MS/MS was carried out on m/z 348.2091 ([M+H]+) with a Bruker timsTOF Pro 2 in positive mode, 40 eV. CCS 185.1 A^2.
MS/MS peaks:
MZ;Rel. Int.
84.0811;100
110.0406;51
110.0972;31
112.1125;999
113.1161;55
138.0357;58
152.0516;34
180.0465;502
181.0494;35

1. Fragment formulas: 180.0465 C9H7FNO2+; 152.0516 C8H7FNO+; 138.0357 C7H5FNO+; 112.1125 C7H14N+; 110.0972 C7H12N+; 110.0406 C6H5FN+; 84.0811 C5H10N+
2. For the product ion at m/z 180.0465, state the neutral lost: C10H20N2
3. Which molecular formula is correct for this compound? C19H26FN3O2
4. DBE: 8
5. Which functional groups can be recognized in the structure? amide; tertiary amine; benzene ring; piperidine; aryl fluoride
6. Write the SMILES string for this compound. C(=O)(c1ccc(F)c(NC(C)=O)c1)N(C1CC1)C1CCN(CC)CC1
7. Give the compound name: N-cyclopropyl-3-acetamido-N-(1-ethylpiperidin-4-yl)-4-fluorobenzamide
